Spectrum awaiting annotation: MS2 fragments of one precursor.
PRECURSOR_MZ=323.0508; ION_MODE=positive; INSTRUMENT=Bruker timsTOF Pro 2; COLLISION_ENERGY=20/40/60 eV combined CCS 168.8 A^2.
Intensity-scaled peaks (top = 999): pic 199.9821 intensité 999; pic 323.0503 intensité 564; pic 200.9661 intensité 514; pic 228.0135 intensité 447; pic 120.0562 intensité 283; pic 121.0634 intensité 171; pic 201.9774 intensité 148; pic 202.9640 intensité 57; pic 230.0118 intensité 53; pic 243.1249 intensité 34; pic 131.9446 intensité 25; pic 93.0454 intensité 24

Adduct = [M+H]+
Neutral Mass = 322.0429
Precursor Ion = C13H16BrN4O+
Fragments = 243.1249 C13H15N4O+; 228.0135 C8H11BrN3+; 200.9661 C6H6BrN2O+; 199.9821 C6H7BrN3+
Neutral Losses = BrH (hydrogen bromide) to 243.1249
Formula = C13H15BrN4O
Rdbe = 8
Groups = amide; pyridine; pyrazole; aryl bromide
Smiles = CCN(C(=O)c1nn(C)c(C)c1Br)c1cccnc1
